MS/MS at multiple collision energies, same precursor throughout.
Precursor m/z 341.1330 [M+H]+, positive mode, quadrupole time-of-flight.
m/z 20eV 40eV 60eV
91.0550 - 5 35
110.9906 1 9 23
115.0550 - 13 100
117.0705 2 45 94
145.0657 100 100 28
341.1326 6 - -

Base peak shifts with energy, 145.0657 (C10H9O+) first, then 115.0550 (C9H7+) at the top of the ramp.
1. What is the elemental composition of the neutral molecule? C19H20N2O2S
2. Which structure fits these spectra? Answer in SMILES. c1(C(=O)N2CCN(C(=O)c3cccs3)CC2)cccc2c1CCC2
3. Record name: 1-(2,3-dihydro-1H-indene-4-carbonyl)-4-(thiophene-2-carbonyl)piperazine
